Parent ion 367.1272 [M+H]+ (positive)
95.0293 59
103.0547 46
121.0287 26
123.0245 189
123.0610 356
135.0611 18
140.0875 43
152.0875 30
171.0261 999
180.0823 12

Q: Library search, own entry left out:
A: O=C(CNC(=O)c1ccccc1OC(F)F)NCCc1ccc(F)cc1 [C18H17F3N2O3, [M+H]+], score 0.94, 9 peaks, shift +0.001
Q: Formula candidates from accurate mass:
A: C18H17F3N2O3 (+2.2 ppm), C26H16F2 (-5.7 ppm), C14H26Cl2F2O4 (+6.3 ppm), C26H19Cl (+6.5 ppm), C17H23N2O3PS (+8.8 ppm); 118 CHNOPSFCl formulas within 10 ppm
Q: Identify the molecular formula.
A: C18H17F3N2O3
Q: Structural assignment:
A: O=C(CNC(=O)c1ccccc1OC(F)F)NCCc1ccccc1F
Q: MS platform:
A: Bruker timsTOF Pro 2
Q: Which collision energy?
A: 40 eV
Q: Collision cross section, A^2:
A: 180.4
